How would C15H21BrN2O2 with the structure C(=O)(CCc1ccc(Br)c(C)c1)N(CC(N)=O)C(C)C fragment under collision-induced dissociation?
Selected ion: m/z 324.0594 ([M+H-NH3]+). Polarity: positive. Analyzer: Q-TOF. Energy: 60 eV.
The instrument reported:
ions = {
    72.082: 0.19,
    77.039: 0.14,
    78.046: 0.17,
    91.055: 0.07,
    91.060: 0.04,
    103.055: 0.30,
    104.062: 0.54,
    115.055: 0.22,
    116.062: 0.04,
    117.070: 1.00,
    118.078: 0.83,
    182.981: 0.81,
    196.994: 0.03
}
Collision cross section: 161.6
